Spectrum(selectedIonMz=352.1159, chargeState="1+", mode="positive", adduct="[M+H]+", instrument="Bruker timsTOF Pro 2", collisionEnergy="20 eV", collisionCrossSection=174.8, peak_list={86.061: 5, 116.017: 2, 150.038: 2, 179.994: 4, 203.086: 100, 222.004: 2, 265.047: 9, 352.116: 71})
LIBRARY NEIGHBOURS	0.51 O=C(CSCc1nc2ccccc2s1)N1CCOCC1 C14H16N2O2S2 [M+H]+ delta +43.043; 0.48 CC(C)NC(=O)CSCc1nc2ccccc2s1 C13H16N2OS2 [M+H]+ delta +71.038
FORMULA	C16H21N3O2S2
RDBE	8
GROUPS	amide; tertiary amine; thioether; benzene ring; morpholine; thiazole
SMILES	O=C(CSCc1nc2ccccc2s1)NCCN1CCOCC1
